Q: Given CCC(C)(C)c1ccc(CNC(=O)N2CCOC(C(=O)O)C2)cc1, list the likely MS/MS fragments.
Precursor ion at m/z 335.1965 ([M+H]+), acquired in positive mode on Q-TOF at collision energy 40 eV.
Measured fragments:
    86.061  100 <C4H8NO+>
    91.055  11 <C7H7+>
    105.070  71
    111.056  4 <C5H7N2O+>
    117.070  16 <C9H9+>
    119.086  17 <C9H11+>
    130.050  38 <C5H8NO3+>
    132.066  35 <C5H10NO3+>
    132.094  54 <C10H12+>
    146.110  4 <C11H14+>
    158.044  5 <C6H8NO4+>
    161.133  98 <C12H17+>
